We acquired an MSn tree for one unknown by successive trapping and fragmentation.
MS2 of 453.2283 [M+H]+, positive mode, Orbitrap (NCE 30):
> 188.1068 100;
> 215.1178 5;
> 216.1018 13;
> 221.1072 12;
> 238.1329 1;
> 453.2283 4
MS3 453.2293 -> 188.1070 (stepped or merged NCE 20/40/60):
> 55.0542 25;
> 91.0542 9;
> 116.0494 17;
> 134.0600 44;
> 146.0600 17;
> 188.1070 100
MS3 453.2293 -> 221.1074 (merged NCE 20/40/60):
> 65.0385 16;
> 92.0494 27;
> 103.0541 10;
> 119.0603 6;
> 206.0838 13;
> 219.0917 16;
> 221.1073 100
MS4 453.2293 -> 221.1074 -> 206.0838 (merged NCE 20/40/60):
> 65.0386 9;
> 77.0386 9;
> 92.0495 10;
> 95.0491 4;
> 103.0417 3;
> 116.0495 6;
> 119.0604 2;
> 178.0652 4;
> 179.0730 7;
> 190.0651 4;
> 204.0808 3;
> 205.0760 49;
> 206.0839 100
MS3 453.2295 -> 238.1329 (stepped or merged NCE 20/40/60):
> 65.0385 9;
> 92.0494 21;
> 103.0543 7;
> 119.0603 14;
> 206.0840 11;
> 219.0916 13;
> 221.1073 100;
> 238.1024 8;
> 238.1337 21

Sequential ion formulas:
C28H29N4O2+ -(C16H15N3O)-> C12H14NO+
C28H29N4O2+ -(C13H16N2O2)-> C15H13N2+ -(CH3)-> C14H10N2+
C28H29N4O2+ -(C13H13NO2)-> C15H16N3+
formula	C28H28N4O2
smiles	CC(C)C(C(=O)NC(Cc1ccccc1)c1nc2ccccc2[nH]1)N1Cc2ccccc2C1=O
